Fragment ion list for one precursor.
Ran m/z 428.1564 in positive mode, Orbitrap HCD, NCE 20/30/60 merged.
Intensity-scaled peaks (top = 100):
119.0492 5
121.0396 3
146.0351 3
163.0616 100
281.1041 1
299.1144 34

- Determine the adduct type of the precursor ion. [M+H]+
- What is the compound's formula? C20H21N5O6
- What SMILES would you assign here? c1(C(=O)NC(CCC(=O)O)C(=O)O)ccc(CCc2c[nH]c3[nH]c(N)nc(=O)c23)cc1
